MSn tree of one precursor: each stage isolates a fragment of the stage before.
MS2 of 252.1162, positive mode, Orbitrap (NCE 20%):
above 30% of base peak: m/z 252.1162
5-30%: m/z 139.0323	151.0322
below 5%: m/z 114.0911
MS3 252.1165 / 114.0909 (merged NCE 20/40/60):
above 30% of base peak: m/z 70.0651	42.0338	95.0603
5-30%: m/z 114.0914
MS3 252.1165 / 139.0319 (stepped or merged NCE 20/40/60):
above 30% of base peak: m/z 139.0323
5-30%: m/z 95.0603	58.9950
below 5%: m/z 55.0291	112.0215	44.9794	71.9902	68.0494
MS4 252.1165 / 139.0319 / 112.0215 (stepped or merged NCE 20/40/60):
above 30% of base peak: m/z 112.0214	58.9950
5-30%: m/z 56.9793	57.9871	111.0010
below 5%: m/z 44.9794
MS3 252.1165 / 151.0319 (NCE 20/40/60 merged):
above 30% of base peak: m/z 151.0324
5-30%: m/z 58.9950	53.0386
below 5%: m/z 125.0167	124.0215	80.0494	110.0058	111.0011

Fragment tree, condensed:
C12H18N3OS+, minus C6H6N2S gives C6H12NO+
C12H18N3OS+, minus C6H11NO gives C6H7N2S+, minus CHN gives C5H6NS+
C12H18N3OS+, minus C5H11NO gives C7H7N2S+
adduct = [M+H]+
formula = C12H17N3OS
smiles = Cc1nc2sccn2c1CNC1CCOCC1
